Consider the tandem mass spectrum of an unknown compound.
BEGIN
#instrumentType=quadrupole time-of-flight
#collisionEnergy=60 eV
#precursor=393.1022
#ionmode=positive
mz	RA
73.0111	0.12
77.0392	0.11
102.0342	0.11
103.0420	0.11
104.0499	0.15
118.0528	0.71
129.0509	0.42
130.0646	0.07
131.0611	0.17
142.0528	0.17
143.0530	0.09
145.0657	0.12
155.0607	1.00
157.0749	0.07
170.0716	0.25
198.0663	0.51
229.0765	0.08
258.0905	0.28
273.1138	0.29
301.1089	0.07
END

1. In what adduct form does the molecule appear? [M+H]+
2. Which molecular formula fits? C20H16N4O3S
3. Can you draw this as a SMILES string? CC(SCC(=O)O)c1nc2ccccc2c2nc(=O)c(-c3ccccc3)nn12
